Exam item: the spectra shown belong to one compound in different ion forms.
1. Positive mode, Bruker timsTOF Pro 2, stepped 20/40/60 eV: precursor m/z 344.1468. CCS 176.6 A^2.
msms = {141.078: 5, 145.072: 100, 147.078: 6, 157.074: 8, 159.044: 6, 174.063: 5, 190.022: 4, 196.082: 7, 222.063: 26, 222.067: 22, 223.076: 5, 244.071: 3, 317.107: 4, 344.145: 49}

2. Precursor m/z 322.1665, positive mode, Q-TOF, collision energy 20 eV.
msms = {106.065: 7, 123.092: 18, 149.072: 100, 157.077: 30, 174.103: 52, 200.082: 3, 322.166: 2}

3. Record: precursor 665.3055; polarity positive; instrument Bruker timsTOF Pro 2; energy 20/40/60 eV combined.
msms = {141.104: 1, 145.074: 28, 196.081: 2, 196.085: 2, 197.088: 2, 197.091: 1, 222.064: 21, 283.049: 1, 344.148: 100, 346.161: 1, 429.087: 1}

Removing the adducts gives 321.1576 from 344.1468 as [M+Na]+; 321.1592 from 322.1665 as [M+H]+; 321.1581 from 665.3055 as [2M+Na]+.
Determine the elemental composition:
C18H19N5O
For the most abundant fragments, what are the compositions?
from the [M+Na]+ precursor, 222.063 C11H9N3NaO+, 196.082 C10H11N3Na+, 174.063 C7H9N3NaO+, 145.072 C7H10N2Na+
Structural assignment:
Cc1cccnc1CNC(=O)NCc1ccccc1-n1cccn1
